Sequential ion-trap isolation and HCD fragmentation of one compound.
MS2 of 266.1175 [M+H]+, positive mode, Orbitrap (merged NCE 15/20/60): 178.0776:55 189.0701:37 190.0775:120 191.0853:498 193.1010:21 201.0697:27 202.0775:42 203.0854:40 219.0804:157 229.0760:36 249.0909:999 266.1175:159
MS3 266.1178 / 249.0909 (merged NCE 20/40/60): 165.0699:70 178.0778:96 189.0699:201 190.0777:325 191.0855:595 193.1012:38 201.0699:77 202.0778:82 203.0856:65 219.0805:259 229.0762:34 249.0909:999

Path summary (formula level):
C17H16NO2+, minus H3N gives C17H13O2+
State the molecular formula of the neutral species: C17H15NO2
What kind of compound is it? Alkaloids and derivatives / Aporphines
What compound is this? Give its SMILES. c1ccc2c(c1)CC1NCCc3cc4c(c-2c31)OCO4
Exam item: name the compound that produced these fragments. Anonaine
